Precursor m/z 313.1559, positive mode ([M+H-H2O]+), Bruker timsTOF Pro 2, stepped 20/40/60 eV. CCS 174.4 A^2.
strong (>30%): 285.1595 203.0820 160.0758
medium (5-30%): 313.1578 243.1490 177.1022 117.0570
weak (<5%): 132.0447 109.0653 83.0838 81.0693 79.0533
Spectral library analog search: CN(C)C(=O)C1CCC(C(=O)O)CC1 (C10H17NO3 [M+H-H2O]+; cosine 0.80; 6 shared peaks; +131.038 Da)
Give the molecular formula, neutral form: C18H22N2O4
Unsaturation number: 9
Elucidated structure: O=C(CC1(C(=O)O)CCCC1)Nc1cccc(N2CCCC2=O)c1
